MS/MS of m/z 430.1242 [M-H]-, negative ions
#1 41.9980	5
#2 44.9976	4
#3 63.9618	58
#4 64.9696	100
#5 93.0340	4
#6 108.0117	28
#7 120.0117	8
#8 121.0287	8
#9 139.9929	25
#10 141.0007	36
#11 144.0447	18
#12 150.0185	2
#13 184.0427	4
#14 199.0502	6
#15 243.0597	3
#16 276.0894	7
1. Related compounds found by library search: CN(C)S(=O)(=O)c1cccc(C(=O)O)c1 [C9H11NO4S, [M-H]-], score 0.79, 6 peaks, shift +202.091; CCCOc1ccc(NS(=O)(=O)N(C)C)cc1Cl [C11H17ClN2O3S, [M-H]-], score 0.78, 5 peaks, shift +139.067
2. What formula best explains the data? C21H22FN3O4S
3. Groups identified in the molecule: amide; aniline nitrogen; sulfonamide; benzene ring; piperazine; furan; aryl fluoride
4. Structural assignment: O=C(NCCS(=O)(=O)N1CCN(c2ccccc2F)CC1)c1cc2ccccc2o1
5. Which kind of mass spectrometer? Orbitrap ID-X
6. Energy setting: NCE 60%
